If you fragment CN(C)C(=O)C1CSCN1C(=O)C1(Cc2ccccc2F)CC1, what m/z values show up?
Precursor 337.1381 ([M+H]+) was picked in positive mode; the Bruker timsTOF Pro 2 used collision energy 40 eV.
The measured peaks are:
109.044	44
109.047	15
109.055	7
127.056	10
129.072	5
130.077	18
147.065	9
149.075	100
149.077	79
161.079	9
177.067	6
177.073	35
178.071	9
CCS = 167.4
